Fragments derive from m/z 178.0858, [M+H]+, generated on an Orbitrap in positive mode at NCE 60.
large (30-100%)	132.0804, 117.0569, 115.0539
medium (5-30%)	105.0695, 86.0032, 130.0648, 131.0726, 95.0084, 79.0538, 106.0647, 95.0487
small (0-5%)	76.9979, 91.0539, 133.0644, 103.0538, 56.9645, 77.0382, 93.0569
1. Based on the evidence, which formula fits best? C10H11NO2
2. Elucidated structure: O=C(O)C1CCNc2ccccc21
